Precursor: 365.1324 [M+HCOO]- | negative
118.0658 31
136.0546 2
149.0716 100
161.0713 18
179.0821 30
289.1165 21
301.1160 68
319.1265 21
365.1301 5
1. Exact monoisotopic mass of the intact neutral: 320.1336
2. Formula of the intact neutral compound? C17H18F2N2O2
3. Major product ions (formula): 319.1265 C17H17F2N2O2-, 301.1160 C17H15F2N2O-, 289.1165 C16H15F2N2O-, 179.0821 C9H11N2O2-, 161.0713 C9H9N2O-, 149.0716 C8H9N2O-, 118.0658 C8H8N-
4. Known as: 3-[2-(2,5-difluorophenyl)ethyl]-1-(2-hydroxy-1-phenylethyl)urea
5. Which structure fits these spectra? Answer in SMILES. O=C(NCCc1cc(F)ccc1F)NC(CO)c1ccccc1
6. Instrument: Bruker timsTOF Pro 2
7. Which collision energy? 20 eV
8. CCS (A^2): 185.1
